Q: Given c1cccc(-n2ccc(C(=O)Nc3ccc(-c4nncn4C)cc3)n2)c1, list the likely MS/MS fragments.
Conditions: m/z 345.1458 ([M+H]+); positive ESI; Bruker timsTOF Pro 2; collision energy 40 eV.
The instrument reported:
mass/charge intensity
116.050 0.028
145.076 0.082
171.056 0.625
176.082 0.072
201.078 1.000
345.146 0.076
